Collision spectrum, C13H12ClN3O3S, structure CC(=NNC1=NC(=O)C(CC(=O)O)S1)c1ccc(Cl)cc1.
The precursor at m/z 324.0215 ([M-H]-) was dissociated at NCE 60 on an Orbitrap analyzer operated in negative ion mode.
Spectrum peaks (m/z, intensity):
41.998 37
57.975 64
70.030 100
86.991 29
135.001 12
167.038 13
192.034 78
208.995 12
